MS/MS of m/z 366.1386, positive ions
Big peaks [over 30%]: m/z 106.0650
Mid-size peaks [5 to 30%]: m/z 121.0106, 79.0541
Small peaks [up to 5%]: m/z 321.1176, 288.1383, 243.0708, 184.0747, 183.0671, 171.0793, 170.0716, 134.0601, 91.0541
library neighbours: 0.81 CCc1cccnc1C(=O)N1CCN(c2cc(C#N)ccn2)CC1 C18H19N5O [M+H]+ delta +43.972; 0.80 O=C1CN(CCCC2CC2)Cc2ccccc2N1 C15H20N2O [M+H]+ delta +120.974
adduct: [M+H]+
neutral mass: 365.1310
formula: C19H19N5OS
fragments: 183.0671 C10H7N4+, 134.0601 C8H8NO+, 121.0106 C7H5S+, 106.0650 C7H8N+, 79.0541 C6H7+
smiles: CCc1c(C#N)c(SC(C(N)=O)c2ccccc2)nc(N(C)C)c1C#N
instrument: Orbitrap ID-X
collision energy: NCE 60
